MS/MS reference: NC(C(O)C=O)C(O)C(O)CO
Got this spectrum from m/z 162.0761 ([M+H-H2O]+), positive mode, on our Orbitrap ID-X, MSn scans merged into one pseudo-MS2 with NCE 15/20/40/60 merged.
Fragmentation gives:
(42.0336 0.08) C2H4N+; (44.0492 0.46) C2H6N+; (56.0492 0.18) C3H6N+; (60.0441 0.46) C2H6NO+; (69.0332 0.07) C4H5O+; (72.0440 1.00) C3H6NO+; (84.0440 0.40) C4H6NO+; (85.0280 0.24) C4H5O2+; (98.0598 0.08) C5H8NO+; (126.0547 0.09) C6H8NO2+; (144.0653 0.22) C6H10NO3+; (162.0760 0.60) C6H12NO4+
